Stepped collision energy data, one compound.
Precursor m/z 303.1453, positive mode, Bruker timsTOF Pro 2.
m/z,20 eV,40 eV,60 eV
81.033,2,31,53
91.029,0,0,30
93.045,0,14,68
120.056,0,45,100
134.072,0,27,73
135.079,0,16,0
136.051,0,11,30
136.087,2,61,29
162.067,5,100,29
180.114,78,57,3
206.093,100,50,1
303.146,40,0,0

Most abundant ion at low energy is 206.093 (C10H12N3O2+); at high energy it is 120.056 (C6H6N3+).
- What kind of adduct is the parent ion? [M+H]+
- Which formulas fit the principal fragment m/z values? 206.093 C10H12N3O2+; 180.114 C9H14N3O+; 162.067 C8H8N3O+; 136.087 C7H10N3+; 136.051 C6H6N3O+; 134.072 C7H8N3+; 120.056 C6H6N3+; 93.045 C5H5N2+
- Deduce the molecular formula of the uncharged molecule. C15H18N4O3
- What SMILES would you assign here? O=C(NCc1ccoc1)Nc1cccnc1N1CCOCC1
